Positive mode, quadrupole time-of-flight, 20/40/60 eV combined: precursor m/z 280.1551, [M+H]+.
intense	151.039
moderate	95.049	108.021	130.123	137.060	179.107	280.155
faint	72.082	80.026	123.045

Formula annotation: C15H21NO4. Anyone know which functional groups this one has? amide; phenol; methoxy; benzene ring; morpholine. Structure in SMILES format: COc1ccc(C(=O)N2CC(C)(C)OCC2C)c(O)c1.
